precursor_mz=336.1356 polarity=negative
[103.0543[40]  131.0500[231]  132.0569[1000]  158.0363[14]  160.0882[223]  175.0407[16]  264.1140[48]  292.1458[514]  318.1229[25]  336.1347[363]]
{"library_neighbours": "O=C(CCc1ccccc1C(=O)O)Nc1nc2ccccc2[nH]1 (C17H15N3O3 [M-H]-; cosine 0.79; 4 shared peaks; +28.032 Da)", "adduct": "[M-H]-", "candidate_formulas": "C19H19N3O3 (+0.7 ppm), C9H17F2N9O3 (+1.9 ppm), C11H24ClN7OS (-6.8 ppm), C14H25F2N3S2 (-8.7 ppm); 50 CHNOPSFCl formulas within 10 ppm", "formula": "C19H19N3O3", "precursor_ion": "C19H18N3O3-", "fragments": "292.1458 C18H18N3O-, 264.1140 C16H14N3O-, 160.0882 C9H10N3-, 132.0569 C7H6N3-, 131.0500 C9H7O-, 103.0543 C8H7-", "groups": "carboxylic acid; amide; benzene ring; imidazole", "smiles": "CCn1c(NC(=O)CCc2ccccc2C(=O)O)nc2ccccc21", "name": "2-{2-[(1-ethyl-1H-1,3-benzodiazol-2-yl)carbamoyl]ethyl}benzoic acid", "instrument": "Bruker timsTOF Pro 2", "collision_energy": "stepped 20/40/60 eV", "ccs": "191.6"}
